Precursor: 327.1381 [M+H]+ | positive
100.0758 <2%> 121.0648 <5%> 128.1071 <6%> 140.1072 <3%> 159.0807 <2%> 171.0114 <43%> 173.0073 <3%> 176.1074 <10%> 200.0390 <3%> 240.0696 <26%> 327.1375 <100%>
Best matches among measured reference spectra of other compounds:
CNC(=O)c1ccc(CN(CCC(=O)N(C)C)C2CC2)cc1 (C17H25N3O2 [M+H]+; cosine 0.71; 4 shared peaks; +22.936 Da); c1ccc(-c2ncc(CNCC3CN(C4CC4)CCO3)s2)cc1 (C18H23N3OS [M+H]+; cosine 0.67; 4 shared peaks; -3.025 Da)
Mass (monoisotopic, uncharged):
326.1300
Deduce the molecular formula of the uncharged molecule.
C15H22N2O4S
Which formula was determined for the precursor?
C15H23N2O4S+
Marker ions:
100.0758 = methylene-morpholinium
Enter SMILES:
COc1ccccc1S(=O)(=O)N1CC(C)(N2CCOCC2)C1
MS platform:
Bruker timsTOF Pro 2
Collision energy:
20 eV
CCS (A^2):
169.4
